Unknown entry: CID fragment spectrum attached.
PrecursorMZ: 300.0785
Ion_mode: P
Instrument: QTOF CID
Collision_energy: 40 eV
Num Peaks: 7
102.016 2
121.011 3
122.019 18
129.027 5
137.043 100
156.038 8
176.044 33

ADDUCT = [M+H]+
NEUTRAL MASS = 299.0704
FORMULA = C13H12F3N3S
GROUPS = thioether; benzene ring; pyrimidine; trifluoromethyl
SMILES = CSc1ccc(CNc2nccc(C(F)(F)F)n2)cc1
